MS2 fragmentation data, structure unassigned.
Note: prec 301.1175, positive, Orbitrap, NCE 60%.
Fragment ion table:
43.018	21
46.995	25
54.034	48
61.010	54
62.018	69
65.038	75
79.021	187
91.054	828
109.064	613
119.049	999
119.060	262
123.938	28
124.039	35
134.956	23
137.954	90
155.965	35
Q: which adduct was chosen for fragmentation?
[M+H]+
Formula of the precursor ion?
C16H17N2O4+
If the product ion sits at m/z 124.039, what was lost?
C10H11NO2
Formula:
C16H16N2O4
Can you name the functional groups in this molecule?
amide, phenol, benzene ring
Candidate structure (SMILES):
CC(=NNC(=O)c1cccc(C)c1)c1c(O)cc(C)oc1=O
